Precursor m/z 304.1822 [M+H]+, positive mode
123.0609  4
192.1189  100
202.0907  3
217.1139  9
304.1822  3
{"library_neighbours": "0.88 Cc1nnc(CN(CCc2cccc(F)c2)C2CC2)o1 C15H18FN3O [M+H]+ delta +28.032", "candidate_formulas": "C17H22FN3O (+0.8 ppm), C7H20F3N9O (+2.1 ppm), C7H23F2N9S (-5.3 ppm); 15 CHNOPSFCl formulas within 10 ppm", "formula": "C17H22FN3O", "precursor_ion": "C17H23FN3O+", "smiles": "C1(N(CCc2cccc(F)c2)Cc2nnc(C(C)C)o2)CC1", "instrument": "Bruker timsTOF Pro 2", "collision_energy": "20 eV", "ccs": "172.3"}
